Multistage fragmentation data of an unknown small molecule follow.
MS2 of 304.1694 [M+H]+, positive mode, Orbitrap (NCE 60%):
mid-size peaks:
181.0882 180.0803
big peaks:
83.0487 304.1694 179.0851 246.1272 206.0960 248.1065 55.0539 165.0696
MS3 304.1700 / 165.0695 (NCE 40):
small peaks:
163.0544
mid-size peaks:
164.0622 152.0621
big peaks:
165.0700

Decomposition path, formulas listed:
C21H22NO+, minus C8H13NO gives C13H9+
{"formula": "C21H21NO", "smiles": "CC1(C)CC(=O)C=C(Nc2ccc3c(c2)Cc2ccccc2-3)C1"}
